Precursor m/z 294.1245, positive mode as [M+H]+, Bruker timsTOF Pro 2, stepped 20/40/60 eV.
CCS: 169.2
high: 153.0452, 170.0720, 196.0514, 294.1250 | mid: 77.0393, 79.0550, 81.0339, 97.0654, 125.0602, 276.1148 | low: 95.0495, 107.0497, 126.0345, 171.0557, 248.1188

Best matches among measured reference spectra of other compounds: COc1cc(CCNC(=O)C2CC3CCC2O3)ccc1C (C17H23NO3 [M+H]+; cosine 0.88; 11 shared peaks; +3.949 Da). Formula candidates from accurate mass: C11H20ClF4NO (+0.9 ppm), C17H15N3O2 (+2.7 ppm), C11H17F2N3O4 (-5.1 ppm), C9H20ClN7S (-5.9 ppm), C14H19N3O2S (-8.8 ppm); 27 CHNOPSFCl formulas within 10 ppm. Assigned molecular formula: C17H15N3O2. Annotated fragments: 196.0514 C11H6N3O+, 170.0720 C10H8N3+, 153.0452 C10H5N2+, 125.0602 C7H9O2+, 79.0550 C6H7+. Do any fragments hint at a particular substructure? 77.0393 = phenyl. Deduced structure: N#Cc1cc(NC(=O)C2CC3CCC2O3)nc2ccccc12.
